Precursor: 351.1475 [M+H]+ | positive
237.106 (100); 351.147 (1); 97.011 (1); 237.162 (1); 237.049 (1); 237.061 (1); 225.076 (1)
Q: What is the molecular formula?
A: C16H22N4O3S
Q: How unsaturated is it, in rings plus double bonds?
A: 8
Q: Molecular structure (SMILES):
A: O(C)Cc1noc(C2CCCCN2CC(=O)NCc2cccs2)n1
Q: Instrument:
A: Orbitrap ID-X
Q: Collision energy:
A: NCE 15
